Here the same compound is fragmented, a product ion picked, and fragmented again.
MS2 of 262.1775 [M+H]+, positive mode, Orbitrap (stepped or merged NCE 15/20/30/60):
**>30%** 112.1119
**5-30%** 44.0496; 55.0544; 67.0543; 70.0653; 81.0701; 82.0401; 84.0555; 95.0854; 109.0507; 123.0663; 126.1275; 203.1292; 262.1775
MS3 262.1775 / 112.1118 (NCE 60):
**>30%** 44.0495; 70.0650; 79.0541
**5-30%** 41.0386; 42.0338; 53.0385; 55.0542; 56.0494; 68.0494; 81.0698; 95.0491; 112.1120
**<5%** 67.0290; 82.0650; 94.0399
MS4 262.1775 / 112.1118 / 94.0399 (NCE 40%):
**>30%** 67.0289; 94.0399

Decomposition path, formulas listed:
C12H20N7+, minus C5H6N6 gives C7H14N+
{"formula": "C12H19N7", "smiles": "n1nnn2ccnc(NCC3(NC)CCCCC3)c12"}
